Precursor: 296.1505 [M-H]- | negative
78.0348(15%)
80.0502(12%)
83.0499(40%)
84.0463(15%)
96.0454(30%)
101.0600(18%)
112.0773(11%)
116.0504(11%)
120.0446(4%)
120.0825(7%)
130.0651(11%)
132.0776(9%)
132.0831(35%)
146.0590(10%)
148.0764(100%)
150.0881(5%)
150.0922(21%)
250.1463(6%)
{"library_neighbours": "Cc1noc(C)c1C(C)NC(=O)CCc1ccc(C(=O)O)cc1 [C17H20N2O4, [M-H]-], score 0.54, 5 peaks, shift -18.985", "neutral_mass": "297.1576", "candidate_formulas": "C15H23NO5 (+0.5 ppm), C8H20FN7O4 (+5.7 ppm), C13H20FN5O2 (-7.8 ppm); 18 CHNOPSFCl formulas within 10 ppm", "formula": "C15H23NO5", "groups": "carboxylic acid, amide, piperidine", "smiles": "O=C(O)C1(C(=O)N2CCC(OCC3CCCO3)CC2)CC1", "name": "1-{4-[(oxolan-2-yl)methoxy]piperidine-1-carbonyl}cyclopropane-1-carboxylic acid", "instrument": "Bruker timsTOF Pro 2", "collision_energy": "40 eV", "ccs": "188.0"}
